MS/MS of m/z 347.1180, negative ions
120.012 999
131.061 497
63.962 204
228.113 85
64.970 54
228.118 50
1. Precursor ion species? [M-H]-
2. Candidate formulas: C15H22ClFN2O4 (+0.2 ppm), C16H20N4O3S (-1.0 ppm), C9H14F6N8 (+2.1 ppm), C12H16N10OS (+6.8 ppm); 89 CHNOPSFCl formulas within 10 ppm
3. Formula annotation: C16H20N4O3S
4. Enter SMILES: Cc1ccc2ncc(C(=O)N3CCC(S(=O)(=O)NC4CC4)C3)n2c1
5. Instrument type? Bruker timsTOF Pro 2
6. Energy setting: 40 eV
7. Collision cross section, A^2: 189.5
